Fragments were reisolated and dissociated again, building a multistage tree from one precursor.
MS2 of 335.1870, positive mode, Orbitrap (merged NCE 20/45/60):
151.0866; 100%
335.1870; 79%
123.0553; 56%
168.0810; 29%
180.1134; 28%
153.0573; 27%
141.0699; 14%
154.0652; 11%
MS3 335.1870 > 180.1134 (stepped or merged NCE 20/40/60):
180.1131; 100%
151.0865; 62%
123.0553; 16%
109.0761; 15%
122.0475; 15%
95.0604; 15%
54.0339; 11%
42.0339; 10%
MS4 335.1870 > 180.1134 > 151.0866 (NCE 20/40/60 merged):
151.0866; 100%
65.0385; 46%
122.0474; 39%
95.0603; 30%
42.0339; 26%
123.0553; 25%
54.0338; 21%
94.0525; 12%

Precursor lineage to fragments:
C20H23N4O+ -(C11H9N)-> C9H14N3O+ -(CH3N)-> C8H11N2O+
What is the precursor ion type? [M+H]+
What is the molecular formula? C20H22N4O
Which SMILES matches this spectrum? c1cc(C2=CCN(C(=O)c3c(C)nn(CC)c3C)CC2)ccc1C#N
